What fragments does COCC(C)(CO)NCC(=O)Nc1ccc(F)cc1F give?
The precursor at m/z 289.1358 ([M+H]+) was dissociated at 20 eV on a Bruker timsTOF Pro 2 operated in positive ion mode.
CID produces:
- Large (30-100%): 132.103 [C6H14NO2+],187.068 [C8H9F2N2O+],289.137 [C13H19F2N2O3+]
- Medium (5-30%): 73.065 [C4H9O+],85.065 [C5H9O+],103.076 [C5H11O2+],130.047 [C6H6F2N+],142.047 [C7H6F2N+],199.069 [C9H9F2N2O+],227.100 [C11H13F2N2O+],239.099 [C12H13F2N2O+]
- Small (0-5%): 100.076 [C5H10NO+],257.112 [C12H15F2N2O2+]
CCS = 166.2
